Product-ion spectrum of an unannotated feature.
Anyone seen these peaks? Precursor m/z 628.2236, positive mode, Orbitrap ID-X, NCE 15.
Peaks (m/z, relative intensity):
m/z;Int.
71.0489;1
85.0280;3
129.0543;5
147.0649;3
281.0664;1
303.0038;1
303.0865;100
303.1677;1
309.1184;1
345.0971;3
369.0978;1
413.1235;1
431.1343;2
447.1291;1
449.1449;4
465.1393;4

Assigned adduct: [M+NH4]+. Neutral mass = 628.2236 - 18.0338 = 610.1898 Da.
Formula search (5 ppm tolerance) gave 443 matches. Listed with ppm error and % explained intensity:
C28H34O15 0.0 ppm, 98%
C30H31FN4O7S 0.0 ppm, 100%
C28H25F3N8O5 -0.4 ppm, 100%
Rather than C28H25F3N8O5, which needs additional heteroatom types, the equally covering C28H34O15 is selected (0.0 ppm, RDBE 12).
Fragment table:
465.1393 C22H25O11+, loss of C6H13NO4
449.1449 C22H25O10+, loss of C6H13NO5
303.0865 C16H15O6+, loss of C12H23NO9
147.0649 C6H11O4+, loss of C22H27NO11
129.0543 C6H9O3+, loss of C22H29NO12
Best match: Neohesperidin (C28H34O15), SMILES COc1ccc(C2CC(=O)c3c(O)cc(OC4OC(CO)C(O)C(O)C4OC4OC(C)C(O)C(O)C4O)cc3O2)cc1O
